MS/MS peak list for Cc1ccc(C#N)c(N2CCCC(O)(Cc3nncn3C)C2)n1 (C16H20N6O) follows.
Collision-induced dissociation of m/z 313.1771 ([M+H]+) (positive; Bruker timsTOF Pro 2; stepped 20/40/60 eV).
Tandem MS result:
(98.072,8)
(117.045,7)
(134.072,8)
(146.072,25)
(150.103,6)
(160.088,5)
(196.089,9)
(197.096,20)
(212.119,89)
(216.114,26)
(295.167,37)
(313.178,100)
CCS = 169.4
